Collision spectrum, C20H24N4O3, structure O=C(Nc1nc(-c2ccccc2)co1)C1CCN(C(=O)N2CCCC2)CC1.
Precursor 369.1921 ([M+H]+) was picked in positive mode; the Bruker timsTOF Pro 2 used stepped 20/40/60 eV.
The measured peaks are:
**SMALL (≤ 5 %)** 118.0655
**MEDIUM (5–30 %)** 84.0815 91.0549 116.0500 181.1339 254.1298 298.1194
**LARGE (> 30 %)** 98.0606 112.0762 161.0714 187.0508 209.1290 369.1932
